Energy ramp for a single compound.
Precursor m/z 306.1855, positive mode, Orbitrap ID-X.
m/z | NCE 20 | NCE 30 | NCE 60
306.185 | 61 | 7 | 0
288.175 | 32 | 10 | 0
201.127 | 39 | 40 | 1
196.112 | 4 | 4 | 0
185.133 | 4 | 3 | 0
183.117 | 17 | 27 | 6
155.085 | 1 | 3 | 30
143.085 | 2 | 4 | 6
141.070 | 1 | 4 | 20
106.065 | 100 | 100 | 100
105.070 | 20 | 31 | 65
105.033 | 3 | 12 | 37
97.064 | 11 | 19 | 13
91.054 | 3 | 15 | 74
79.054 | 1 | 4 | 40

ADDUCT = [M+H]+
FRAGMENTS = 288.175 C21H22N+; 201.127 C14H17O+; 183.117 C14H15+; 155.085 C12H11+; 141.070 C11H9+; 106.065 C7H8N+; 105.070 C8H9+; 97.064 C6H9O+
FORMULA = C21H23NO
SMILES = C12C(=O)CCCC1(C)C(c1ccccc1)NC2c1ccccc1
